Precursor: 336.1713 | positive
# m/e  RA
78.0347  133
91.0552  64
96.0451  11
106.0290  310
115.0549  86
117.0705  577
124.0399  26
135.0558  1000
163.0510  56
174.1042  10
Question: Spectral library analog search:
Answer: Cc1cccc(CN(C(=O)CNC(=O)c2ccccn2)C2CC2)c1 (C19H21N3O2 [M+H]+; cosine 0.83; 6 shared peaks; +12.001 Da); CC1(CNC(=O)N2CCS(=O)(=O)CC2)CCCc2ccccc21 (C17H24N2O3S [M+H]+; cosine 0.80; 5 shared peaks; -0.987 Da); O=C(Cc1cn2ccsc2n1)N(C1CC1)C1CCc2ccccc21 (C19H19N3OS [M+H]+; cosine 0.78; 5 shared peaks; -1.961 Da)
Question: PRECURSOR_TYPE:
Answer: [M+H]+
Question: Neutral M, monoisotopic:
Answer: 335.1634
Question: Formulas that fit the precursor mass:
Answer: C20H21N3O2 (+1.9 ppm), C9H24ClF2N7O2 (-2.3 ppm), C11H24F3N3O5 (-8.3 ppm), C17H22F5N (-9.6 ppm); 36 CHNOPSFCl formulas within 10 ppm
Question: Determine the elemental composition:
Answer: C20H21N3O2
Question: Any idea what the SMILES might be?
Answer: O=C(NCC(=O)N(C1CC1)C1CCc2ccccc21)c1ccccn1
Question: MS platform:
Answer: Bruker timsTOF Pro 2
Question: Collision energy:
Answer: 40 eV
Question: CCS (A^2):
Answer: 250.7
